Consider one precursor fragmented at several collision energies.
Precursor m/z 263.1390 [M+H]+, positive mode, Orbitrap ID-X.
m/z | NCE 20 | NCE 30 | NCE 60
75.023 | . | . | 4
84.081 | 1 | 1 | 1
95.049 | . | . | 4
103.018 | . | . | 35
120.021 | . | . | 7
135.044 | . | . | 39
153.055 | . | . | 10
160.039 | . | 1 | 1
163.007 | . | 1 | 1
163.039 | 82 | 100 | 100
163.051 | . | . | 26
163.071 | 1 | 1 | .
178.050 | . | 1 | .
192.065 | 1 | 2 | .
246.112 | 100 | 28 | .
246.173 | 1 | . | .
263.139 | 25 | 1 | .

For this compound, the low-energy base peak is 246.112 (C14H16NO3+) and the high-energy base peak is 163.039 (C9H7O3+).
{"formula": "C14H18N2O3", "smiles": "COC(=O)c1ccc(C(=O)N2CCC(N)CC2)cc1"}
